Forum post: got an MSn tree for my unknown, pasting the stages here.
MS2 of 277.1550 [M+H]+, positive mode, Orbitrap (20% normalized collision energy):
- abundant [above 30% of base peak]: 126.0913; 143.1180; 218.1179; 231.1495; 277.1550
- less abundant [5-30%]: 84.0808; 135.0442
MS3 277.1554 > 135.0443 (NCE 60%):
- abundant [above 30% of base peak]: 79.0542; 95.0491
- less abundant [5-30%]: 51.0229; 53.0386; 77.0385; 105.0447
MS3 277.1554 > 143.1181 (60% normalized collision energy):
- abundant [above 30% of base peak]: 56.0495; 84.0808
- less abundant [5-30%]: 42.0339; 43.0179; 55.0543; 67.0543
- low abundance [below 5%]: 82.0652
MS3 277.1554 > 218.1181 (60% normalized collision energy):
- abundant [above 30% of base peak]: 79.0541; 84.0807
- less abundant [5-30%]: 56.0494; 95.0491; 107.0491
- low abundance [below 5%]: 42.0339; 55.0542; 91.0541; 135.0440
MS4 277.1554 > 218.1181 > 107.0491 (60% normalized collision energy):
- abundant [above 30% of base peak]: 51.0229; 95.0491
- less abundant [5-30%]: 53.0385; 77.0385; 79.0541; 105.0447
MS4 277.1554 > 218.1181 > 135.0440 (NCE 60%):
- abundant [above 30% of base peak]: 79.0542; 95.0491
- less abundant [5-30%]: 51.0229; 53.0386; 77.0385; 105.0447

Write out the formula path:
C15H21N2O3+ -(C7H14N2O)-> C8H7O2+
C15H21N2O3+ -(C8H6O2)-> C7H15N2O+
C15H21N2O3+ -(C2H5NO)-> C13H16NO2+ -(C6H9NO)-> C7H7O+
C15H21N2O3+ -(C2H5NO)-> C13H16NO2+ -(C5H9N)-> C8H7O2+
Formula	C15H20N2O3
Smiles	C(C(=O)O)(c1ccccc1)N1CCCC(NC(C)=O)C1
